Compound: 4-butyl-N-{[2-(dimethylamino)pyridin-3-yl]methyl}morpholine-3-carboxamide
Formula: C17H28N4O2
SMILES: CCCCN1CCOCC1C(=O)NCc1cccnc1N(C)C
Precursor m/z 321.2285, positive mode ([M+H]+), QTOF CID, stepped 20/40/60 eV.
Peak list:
**TALL, above 30% of base peak** 321.229, 142.123, 135.092, 92.050
**MEDIUM, 5-30%** 199.144, 123.092, 100.076, 86.060
**SHORT, below 5%** 112.113, 94.065, 65.039
CCS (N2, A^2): 178.1
